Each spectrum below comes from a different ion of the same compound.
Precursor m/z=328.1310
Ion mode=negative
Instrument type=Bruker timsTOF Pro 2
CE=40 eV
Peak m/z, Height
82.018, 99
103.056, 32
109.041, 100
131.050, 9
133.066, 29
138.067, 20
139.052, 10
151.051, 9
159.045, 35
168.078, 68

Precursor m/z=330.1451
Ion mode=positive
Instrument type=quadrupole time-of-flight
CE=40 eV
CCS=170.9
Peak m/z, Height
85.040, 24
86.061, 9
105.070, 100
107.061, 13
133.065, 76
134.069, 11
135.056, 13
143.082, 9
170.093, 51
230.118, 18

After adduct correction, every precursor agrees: 329.1383 from 328.1310 as [M-H]-; 329.1378 from 330.1451 as [M+H]+.
- Suggest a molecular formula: C17H19N3O4
- What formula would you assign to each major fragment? from the [M-H]- precursor, 168.078 C7H10N3O2-, 159.045 C10H7O2-, 109.041 C5H5N2O-, 103.056 C8H7-, 82.018 C3H2N2O-
- In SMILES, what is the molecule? O=C(Cc1ccc2c(c1)COC2)NC1COCC1Oc1cn[nH]c1
- Proper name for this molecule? 2-(1,3-dihydro-2-benzofuran-5-yl)-N-[(3S,4S)-4-(1H-pyrazol-4-yloxy)oxolan-3-yl]acetamide
